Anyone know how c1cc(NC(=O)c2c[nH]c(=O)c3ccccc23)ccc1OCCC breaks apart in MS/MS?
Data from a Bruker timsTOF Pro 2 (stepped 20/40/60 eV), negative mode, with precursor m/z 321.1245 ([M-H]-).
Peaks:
[107.0382,184]
[116.0510,42]
[143.0378,316]
[144.0458,999]
[171.0326,156]
[278.0703,150]
[321.1248,988]
CCS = 187.6
